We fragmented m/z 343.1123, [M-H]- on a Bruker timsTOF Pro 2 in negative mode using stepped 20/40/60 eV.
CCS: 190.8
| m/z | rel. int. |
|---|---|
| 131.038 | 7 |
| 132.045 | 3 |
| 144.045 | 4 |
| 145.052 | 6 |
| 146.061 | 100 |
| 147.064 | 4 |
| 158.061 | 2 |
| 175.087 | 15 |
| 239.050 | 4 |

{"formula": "C18H20N2O3S", "smiles": "Cc1cccc2oc(CCNS(=O)(=O)CCc3ccccc3)nc12", "name": "N-[2-(4-methyl-1,3-benzoxazol-2-yl)ethyl]-2-phenylethane-1-sulfonamide"}
